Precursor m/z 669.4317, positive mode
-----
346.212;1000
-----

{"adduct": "[2M+Na]+", "formula": "C17H29N3O3", "precursor_ion": "C34H58N6NaO6+", "instrument": "Bruker timsTOF Pro 2", "collision_energy": "60 eV", "ccs": "257.1"}
